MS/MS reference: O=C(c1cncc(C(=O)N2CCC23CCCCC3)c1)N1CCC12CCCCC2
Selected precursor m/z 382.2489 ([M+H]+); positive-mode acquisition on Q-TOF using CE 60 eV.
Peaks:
78.0342:67[C5H4N+] 79.0419:82[C5H5N+] 79.0541:84[C6H7+] 80.0495:66[C5H6N+] 106.0289:147[C6H4NO+] 107.0604:116[C6H7N2+] 108.0445:76[C6H6NO+] 121.0397:63[C6H5N2O+] 133.0402:368[C7H5N2O+] 134.0242:129[C7H4NO2+] 134.0475:494[C7H6N2O+] 135.0555:172[C7H7N2O+] 136.0397:164[C7H6NO2+] 147.0562:117[C8H7N2O+] 149.0352:73[C7H5N2O2+] 161.0348:237[C8H5N2O2+] 162.0668:90[C8H8N3O+] 163.0508:560[C8H7N2O2+] 178.0613:97[C8H8N3O2+] 190.0617:999[C9H8N3O2+]
CCS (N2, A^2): 207.5
